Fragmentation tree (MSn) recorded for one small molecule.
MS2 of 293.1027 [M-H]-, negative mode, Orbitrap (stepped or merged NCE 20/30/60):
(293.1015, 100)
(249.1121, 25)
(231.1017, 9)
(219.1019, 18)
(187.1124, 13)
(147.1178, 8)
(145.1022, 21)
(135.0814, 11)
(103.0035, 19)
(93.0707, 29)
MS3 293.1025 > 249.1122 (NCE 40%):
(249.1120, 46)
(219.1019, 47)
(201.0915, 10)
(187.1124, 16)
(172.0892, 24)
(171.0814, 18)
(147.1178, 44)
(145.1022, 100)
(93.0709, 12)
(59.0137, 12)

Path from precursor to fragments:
C15H17O6- -(CO2)-> C14H17O4-
- Molecular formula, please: C15H18O6
- Name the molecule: Pentalenolactone O
- Proposed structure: CC1=CC23C(COC(=O)C2(O)CO)C(C(=O)O)=CC3C1C
